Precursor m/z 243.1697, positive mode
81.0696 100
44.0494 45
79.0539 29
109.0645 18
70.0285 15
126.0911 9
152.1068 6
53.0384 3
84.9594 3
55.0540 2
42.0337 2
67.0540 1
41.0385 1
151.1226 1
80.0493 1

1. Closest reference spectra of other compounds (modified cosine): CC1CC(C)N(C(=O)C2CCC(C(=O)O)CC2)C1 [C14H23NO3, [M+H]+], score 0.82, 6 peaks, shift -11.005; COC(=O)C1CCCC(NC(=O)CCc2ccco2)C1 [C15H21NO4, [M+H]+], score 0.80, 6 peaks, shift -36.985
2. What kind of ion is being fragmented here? [M+H]+
3. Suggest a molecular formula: C12H22N2O3
4. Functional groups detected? ester, amide, primary amine
5. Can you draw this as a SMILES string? CCOC(=O)C(C)NC(=O)C1CCCC1CN
6. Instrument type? Orbitrap ID-X
7. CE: 60% (normalized)
